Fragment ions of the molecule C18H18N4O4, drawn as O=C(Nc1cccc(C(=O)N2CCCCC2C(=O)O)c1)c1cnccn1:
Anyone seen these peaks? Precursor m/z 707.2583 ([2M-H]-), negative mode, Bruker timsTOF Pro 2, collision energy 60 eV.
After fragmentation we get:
ProductMz	RA	ion
353.1254	0.61	C18H17N4O4-
309.1353	1.00	C17H17N4O2-
281.1403	0.19	C16H17N4O-
229.0982	0.05	C13H13N2O2-
201.1033	0.55	C12H13N2O-
199.0879	0.02	C12H11N2O-
197.0600	0.15	C13H9O2-
186.0929	0.03	C12H12NO-
104.0259	0.06	C5H2N3-
95.0258	0.05
79.0302	0.04	C4H3N2-
Collision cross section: 249.0
